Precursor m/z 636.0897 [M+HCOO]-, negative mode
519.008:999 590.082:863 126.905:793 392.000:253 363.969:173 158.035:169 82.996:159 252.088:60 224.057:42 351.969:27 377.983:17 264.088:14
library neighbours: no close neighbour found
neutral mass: 591.0913
formula: C23H26IN7O2S
neutral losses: CH2O2 (formic acid from the adduct) to 590.082
diagnostic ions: 126.905 = iodide
class: Benzenoids > Benzene and substituted derivatives > N-phenylureas
groups: amide, aniline nitrogen, urea, benzene ring, pyrrolidine, thiophene, pyrimidine
smiles: O=C(NCCCNc1nc(Nc2cccc(NC(=O)N3CCCC3)c2)ncc1I)c1cccs1
instrument: Orbitrap ID-X
collision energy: stepped or merged NCE 15/20/60
